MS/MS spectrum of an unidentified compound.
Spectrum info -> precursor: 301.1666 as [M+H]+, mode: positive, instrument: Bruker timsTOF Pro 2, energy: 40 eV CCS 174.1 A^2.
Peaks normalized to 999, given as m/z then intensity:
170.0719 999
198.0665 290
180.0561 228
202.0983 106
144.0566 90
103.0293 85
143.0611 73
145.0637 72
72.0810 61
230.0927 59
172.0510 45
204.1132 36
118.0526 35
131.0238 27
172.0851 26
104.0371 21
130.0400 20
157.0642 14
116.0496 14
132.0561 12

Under [M+H]+, neutral M equals 301.1666 - 1.0073 = 300.1593 Da.
25 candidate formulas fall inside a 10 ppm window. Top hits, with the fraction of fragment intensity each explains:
C16H20N4O2 +2.3 ppm, 89%
C8H24N6O4S +4.5 ppm, 78%
C9H17FN10O +7.5 ppm, 92%
Fragment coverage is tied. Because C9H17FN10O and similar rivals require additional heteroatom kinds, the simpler C16H20N4O2 is chosen (+2.3 ppm; RDBE 9).
Working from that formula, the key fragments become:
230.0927 C12H12N3O2+, loss of pyrrolidine (C4H9N)
202.0983 C11H12N3O+, loss of C5H9NO
198.0665 C11H8N3O+, loss of C5H13NO
180.0561 C11H6N3+, loss of C5H15NO2
170.0719 C10H8N3+, loss of C6H13NO2
144.0566 C8H6N3+, loss of C8H15NO2
143.0611 C9H7N2+, loss of C7H14N2O2
103.0293 C6H3N2+, loss of C10H18N2O2
72.0810 C4H10N+, loss of C12H11N3O2
Bond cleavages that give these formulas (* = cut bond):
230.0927 *C(=O)C1CC(OC)CN1c1ccc(C#N)nc1
202.0983 *C1CC(OC)CN1c1ccc(C#N)nc1
198.0665 *C(=O)C1CC(*)CN1c1ccc(C#N)nc1
170.0719 *C1CC(*)N(c2ccc(C#N)nc2)C1
All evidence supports C16H20N4O2 with the connectivity COC1CC(C(=O)N2CCCC2)N(c2ccc(C#N)nc2)C1.
